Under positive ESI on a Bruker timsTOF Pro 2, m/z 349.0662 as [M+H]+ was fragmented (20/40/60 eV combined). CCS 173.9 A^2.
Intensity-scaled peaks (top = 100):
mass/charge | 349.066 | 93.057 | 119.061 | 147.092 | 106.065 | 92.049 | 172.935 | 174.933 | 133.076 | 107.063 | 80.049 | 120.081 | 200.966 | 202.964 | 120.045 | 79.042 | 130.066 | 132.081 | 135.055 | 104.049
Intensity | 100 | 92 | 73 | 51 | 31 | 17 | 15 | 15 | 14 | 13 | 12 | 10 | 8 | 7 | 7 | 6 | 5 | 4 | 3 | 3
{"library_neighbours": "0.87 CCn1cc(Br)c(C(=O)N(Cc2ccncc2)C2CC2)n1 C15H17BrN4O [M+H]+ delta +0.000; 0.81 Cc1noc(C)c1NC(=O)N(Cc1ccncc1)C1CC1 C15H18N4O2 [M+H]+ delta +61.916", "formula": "C15H17BrN4O", "fragments": "172.935 C4H2BrN2O+, 147.092 C9H11N2+, 119.061 C7H7N2+, 93.057 C6H7N+, 92.049 C6H6N+", "smiles": "C(=O)(c1c(Br)cnn1CC)N(Cc1ccncc1)C1CC1"}
